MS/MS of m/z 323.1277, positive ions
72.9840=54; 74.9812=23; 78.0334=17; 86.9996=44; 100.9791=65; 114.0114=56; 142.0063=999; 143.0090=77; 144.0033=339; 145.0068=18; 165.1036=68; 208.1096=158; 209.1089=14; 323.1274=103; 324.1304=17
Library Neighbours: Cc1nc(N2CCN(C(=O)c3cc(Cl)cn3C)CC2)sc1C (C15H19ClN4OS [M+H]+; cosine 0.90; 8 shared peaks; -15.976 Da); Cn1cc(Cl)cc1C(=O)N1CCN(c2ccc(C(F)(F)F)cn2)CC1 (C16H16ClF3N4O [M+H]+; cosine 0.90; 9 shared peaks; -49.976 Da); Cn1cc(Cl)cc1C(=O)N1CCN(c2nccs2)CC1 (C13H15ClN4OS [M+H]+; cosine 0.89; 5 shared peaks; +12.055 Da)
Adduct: [M+H]+
Formula: C15H19ClN4O2
Rdbe: 8
Smiles: Cc1nnc(CC2CCC(NC(=O)c3cc(Cl)cn3C)C2)o1
Instrument: Bruker timsTOF Pro 2
Collision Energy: stepped 20/40/60 eV
Ccs: 169.9
